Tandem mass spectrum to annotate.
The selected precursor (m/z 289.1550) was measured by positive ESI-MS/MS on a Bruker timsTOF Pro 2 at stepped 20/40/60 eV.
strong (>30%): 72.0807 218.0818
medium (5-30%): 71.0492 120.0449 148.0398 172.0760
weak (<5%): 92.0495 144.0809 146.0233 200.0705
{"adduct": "[M+H]+", "neutral_mass": "288.1474", "fragments": "218.0818 C12H12NO3+; 72.0807 C4H10N+; 71.0492 C4H7O+", "neutral_losses": "C4H9N (pyrrolidine) to 218.0818", "formula": "C16H20N2O3", "smiles": "O=C(Nc1ccccc1C(=O)N1CCCC1)C1CCCO1", "name": "N-[2-(pyrrolidine-1-carbonyl)phenyl]oxolane-2-carboxamide"}
